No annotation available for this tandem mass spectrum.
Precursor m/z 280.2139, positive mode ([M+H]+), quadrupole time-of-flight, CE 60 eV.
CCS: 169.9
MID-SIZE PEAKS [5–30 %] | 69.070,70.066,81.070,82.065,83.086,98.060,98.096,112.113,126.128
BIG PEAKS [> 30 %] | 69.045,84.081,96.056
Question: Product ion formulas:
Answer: 112.113 C7H14N+, 98.096 C6H12N+, 96.056 C4H6N3+, 84.081 C5H10N+, 83.086 C6H11+, 81.070 C6H9+, 69.070 C5H9+, 69.045 C3H5N2+
Question: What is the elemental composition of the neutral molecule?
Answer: C14H25N5O
Question: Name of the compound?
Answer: N-[(1-methyl-1H-1,2,4-triazol-3-yl)methyl]-4-(propan-2-yl)azepane-1-carboxamide
Question: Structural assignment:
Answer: C1CC(C(C)C)CCCN1C(=O)NCc1ncn(C)n1
